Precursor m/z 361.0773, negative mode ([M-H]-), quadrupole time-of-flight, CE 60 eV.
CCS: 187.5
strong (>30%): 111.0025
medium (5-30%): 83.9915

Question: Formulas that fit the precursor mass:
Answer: C12H20F2O8S (-0.3 ppm), C19H14N4O2S (+2.3 ppm), C11H18F4N4OS2 (-3.4 ppm), C13H22ClF2O5P (-4.3 ppm), C11H19ClN8S2 (-4.7 ppm); 133 CHNOPSFCl formulas within 10 ppm
Question: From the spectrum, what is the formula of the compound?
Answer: C19H14N4O2S
Question: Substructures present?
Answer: amide, thioether, benzene ring, pyridine, furan, pyrimidine
Question: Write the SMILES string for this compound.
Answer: O=C(Nc1ccncc1)c1oc2ccccc2c1CSc1ncccn1
